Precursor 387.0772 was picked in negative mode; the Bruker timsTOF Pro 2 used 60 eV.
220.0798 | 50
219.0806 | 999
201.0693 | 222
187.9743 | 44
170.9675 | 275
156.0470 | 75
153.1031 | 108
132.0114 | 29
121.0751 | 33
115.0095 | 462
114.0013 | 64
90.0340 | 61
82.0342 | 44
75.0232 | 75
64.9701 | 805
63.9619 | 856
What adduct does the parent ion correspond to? [M-H]-. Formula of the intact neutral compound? C16H21ClN2O5S. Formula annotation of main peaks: 219.0806 C8H15N2O3S-, 64.9701 HO2S-, 63.9619 O2S-. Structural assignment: OC(=O)c1cc(Cl)c(C)c(S(=O)(=O)NCC2(N3CCOCC3)CC2)c1. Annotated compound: 3-chloro-4-methyl-5-({[1-(morpholin-4-yl)cyclopropyl]methyl}sulfamoyl)benzoic acid.
